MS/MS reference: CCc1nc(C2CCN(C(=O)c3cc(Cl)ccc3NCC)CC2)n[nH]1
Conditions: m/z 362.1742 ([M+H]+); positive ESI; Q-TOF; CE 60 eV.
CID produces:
    117.0576 = 23 "C8H7N+"
    118.0654 = 24 "C8H8N+"
    119.0731 = 28 "C8H9N+"
    128.0498 = 85 "C9H6N+"
    129.0569 = 61 "C9H7N+"
    140.0267 = 67 "C7H7ClN+"
    164.0265 = 999 "C9H7ClN+"
    164.1192 = 29
    179.1299 = 52 "C9H15N4+"
    181.1454 = 38 "C9H17N4+"
